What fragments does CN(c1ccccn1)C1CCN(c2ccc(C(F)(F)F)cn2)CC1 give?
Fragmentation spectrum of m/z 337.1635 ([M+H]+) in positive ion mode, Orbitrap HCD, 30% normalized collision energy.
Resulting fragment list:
229.095: 100% "C11H12F3N2+", 175.048: 85% "C7H6F3N2+", 121.076: 6% "C7H9N2+", 337.163: 5% "C17H20F3N4+", 109.076: 4% "C6H9N2+"
